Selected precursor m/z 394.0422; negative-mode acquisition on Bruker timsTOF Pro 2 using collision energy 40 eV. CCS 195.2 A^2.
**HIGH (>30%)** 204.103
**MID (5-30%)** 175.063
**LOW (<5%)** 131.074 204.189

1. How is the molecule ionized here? [M-H]-
2. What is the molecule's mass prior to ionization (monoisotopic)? 395.0497
3. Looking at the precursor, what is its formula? C17H16NO6S2-
4. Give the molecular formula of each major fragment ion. 204.103 C12H14NO2-
5. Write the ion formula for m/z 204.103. C12H14NO2-
6. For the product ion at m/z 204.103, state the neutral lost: C5H2O4S2
7. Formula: C17H17NO6S2
8. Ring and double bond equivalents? 10
9. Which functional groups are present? carboxylic acid, ester, aniline nitrogen, sulfonamide, benzene ring, thiophene
10. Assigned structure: c1(C(=O)OCC)ccc2c(c1)CCCN2S(=O)(=O)c1cc(C(=O)O)cs1
